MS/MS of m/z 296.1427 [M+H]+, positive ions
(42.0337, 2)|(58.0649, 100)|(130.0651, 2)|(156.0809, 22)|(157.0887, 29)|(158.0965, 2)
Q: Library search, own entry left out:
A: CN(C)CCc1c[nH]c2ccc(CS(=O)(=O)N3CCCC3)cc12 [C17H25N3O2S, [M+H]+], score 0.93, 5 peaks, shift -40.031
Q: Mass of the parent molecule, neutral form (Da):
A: 295.1354
Q: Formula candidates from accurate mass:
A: C14H21N3O2S (-0.1 ppm), C12H15F2N7 (-0.9 ppm), C22H17N (-2.3 ppm); 10 CHNOPSFCl formulas within 5 ppm
Q: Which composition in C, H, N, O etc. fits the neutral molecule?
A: C14H21N3O2S
Q: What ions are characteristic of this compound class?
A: 130.0651 = indolylmethyl (quinolinium), 58.0649 = dimethyliminium
Q: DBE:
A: 6
Q: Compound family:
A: Tryptamines and derivatives
Q: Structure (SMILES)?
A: CNS(=O)(=O)Cc1ccc2[nH]cc(CCN(C)C)c2c1
Q: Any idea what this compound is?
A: sumatriptan
Q: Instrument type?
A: Orbitrap ID-X
Q: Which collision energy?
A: NCE 60
